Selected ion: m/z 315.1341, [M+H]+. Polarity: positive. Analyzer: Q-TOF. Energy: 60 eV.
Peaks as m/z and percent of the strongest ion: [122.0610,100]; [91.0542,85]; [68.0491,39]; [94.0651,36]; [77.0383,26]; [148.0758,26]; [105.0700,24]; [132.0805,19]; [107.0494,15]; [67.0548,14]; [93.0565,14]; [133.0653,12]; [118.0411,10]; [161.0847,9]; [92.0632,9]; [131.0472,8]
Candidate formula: C17H18N2O4
Substructures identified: carboxylic acid, tertiary amine, benzene ring
Give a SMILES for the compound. O=C(O)C1c2ccccc2OCCN1Cc1cc(C2CC2)no1
Which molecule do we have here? 4-[(3-cyclopropyl-1,2-oxazol-5-yl)methyl]-2,3,4,5-tetrahydro-1,4-benzoxazepine-5-carboxylic acid
